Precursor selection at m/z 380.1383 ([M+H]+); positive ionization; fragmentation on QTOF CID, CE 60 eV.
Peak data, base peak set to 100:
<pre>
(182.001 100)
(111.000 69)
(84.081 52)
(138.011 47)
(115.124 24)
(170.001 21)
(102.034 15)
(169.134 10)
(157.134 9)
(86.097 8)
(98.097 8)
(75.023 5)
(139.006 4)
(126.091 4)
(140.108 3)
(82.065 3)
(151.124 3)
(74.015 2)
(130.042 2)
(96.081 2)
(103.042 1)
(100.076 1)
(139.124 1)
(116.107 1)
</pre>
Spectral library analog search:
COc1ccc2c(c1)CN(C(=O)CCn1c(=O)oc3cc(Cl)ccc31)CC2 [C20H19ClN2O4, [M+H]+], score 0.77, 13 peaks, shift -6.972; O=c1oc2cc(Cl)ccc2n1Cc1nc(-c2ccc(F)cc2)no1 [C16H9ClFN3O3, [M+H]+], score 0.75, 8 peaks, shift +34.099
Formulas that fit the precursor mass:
C15H29Cl2F2NOS (-1.2 ppm), C11H24F2N3O7P (-2.6 ppm), C18H22ClN3O4 (+3.0 ppm), C16H22ClN7S (-9.4 ppm), C11H21N7O6S (+9.6 ppm); 113 CHNOPSFCl formulas within 10 ppm
Top-ranked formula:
C18H22ClN3O4
Any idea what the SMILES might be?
CC(=O)N1CCC(CN(C)C(=O)CCn2c(=O)oc3cc(Cl)ccc32)C1
